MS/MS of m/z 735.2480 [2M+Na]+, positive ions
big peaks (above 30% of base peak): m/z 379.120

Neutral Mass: 356.1307
Formula: C18H20N4O2S
Precursor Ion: C36H40N8NaO4S2+
Instrument: Bruker timsTOF Pro 2
Collision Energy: 60 eV
Ccs: 252.9
